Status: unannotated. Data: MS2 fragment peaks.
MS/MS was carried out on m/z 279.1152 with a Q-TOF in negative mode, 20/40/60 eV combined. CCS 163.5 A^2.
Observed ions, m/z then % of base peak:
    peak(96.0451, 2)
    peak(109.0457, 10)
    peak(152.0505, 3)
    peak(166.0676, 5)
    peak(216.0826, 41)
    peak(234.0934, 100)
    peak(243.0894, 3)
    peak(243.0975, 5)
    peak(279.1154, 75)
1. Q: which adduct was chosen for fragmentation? [M-H]-
2. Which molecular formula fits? C14H17FN2O3
3. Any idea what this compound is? 1-(3-fluoro-5-methylbenzoyl)-3-hydroxypiperidine-3-carboxamide
4. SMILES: Cc1cc(F)cc(C(=O)N2CCCC(O)(C(N)=O)C2)c1
